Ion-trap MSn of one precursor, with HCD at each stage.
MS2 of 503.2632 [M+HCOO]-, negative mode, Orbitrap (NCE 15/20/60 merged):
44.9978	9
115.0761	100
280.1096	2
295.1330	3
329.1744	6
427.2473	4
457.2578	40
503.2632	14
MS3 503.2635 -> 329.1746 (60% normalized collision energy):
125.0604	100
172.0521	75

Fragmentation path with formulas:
C28H39O8- -(C8H14O4)-> C20H25O4-
{"formula": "C27H38O6", "class": "Lipids and lipid-like molecules > Steroids and steroid derivatives > Pregnane steroids", "name": "prednisolone tebutate", "smiles": "CC(C)(C)CC(=O)OCC(=O)C1(O)CCC2C3CCC4=CC(=O)C=CC4(C)C3C(O)CC21C"}
